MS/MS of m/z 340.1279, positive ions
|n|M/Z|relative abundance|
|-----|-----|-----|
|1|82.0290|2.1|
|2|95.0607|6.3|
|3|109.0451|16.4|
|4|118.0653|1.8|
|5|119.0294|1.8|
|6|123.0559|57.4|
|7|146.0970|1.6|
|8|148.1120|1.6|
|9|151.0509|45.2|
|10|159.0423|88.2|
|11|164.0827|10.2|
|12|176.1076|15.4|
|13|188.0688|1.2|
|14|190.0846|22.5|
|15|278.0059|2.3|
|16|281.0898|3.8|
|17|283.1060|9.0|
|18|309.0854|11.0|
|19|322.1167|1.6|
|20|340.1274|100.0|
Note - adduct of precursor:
[M+H]+
Elemental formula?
C16H16F3N3O2
Ring/double-bond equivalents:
9
Molecular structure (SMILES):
Cc1nc(C(=O)N(C)Cc2ccc(C(F)(F)F)cc2)c(=O)[nH]c1C
Which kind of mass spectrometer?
Bruker timsTOF Pro 2
Energy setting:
stepped 20/40/60 eV
